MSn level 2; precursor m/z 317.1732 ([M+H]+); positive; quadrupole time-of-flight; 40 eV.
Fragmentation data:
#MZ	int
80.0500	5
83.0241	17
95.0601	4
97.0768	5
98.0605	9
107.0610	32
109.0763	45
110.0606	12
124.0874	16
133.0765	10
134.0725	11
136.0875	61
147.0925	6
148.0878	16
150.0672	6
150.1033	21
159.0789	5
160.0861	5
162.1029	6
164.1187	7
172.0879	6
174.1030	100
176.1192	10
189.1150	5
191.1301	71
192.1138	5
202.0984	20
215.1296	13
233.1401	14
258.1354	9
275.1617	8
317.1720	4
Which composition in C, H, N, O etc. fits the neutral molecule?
C15H20N6O2
What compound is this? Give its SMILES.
CC(=O)NC1(c2nc(C)no2)CCN(c2nc(C)cnc2C)C1
